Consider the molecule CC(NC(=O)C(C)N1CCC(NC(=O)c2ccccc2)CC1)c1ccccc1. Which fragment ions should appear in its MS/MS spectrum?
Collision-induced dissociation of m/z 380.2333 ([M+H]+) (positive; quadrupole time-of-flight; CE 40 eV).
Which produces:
big peaks (over 30%) at m/z 174.0924	231.1500.
mid-size peaks (5 to 30%) at m/z 105.0342	105.0706	110.0971	188.1083.
